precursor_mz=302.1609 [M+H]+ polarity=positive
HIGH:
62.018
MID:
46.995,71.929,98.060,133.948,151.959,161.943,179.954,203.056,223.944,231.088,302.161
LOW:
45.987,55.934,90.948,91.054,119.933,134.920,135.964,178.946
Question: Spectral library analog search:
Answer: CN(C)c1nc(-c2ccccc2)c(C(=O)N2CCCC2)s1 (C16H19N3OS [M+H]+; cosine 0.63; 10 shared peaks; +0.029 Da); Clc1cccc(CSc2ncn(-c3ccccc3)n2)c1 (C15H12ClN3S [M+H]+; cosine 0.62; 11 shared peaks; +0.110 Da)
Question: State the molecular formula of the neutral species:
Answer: C15H19N5O2
Question: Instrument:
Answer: Orbitrap ID-X
Question: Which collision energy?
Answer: 30% (normalized)
